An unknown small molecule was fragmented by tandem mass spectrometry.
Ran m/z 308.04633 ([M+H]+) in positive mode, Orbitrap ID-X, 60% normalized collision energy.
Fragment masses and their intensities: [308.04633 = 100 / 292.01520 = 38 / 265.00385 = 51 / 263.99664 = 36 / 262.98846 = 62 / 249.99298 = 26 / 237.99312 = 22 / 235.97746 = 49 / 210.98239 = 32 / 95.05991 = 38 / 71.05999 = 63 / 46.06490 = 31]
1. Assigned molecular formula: C13H11Cl2N5
2. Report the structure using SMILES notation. CN(C)c1ncnc2c1cnn2-c1ccc(Cl)c(Cl)c1
